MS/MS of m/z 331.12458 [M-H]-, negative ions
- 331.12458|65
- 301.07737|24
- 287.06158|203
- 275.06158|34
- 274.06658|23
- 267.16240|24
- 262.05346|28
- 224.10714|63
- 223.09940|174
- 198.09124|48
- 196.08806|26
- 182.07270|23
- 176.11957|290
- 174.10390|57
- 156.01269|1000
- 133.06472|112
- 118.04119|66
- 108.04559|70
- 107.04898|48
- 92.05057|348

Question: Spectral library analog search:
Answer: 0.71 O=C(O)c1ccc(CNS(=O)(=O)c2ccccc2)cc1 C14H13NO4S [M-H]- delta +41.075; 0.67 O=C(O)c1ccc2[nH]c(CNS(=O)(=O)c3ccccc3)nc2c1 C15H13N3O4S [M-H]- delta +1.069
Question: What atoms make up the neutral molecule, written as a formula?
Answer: C16H20N4O2S
Question: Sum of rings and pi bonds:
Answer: 9
Question: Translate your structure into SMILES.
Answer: Cc1ccc(S(=O)(=O)Nc2ccc(N3CCCCC3)nc2)cn1
Question: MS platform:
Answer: Orbitrap ID-X
Question: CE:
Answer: 60% (normalized)
